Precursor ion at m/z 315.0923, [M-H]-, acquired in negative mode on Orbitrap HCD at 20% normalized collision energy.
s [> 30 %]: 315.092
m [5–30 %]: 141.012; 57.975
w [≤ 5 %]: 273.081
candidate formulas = C7H18ClFN8OS (-0.3 ppm), C15H16N4O2S (+0.6 ppm), C15H13F5N2 (-1.0 ppm), C13H18FN2O4P (+2.4 ppm), C9H22Cl2N6S (-2.5 ppm); 28 CHNOPSFCl formulas within 5 ppm
formula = C15H16N4O2S
fragments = 141.012 C5H5N2OS-
rdbe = 10
groups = amide, aniline nitrogen, benzene ring, thiazole
smiles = CC(=O)Nc1nc(C(=O)Nc2ccc3c(c2)N(C)CC3)cs1
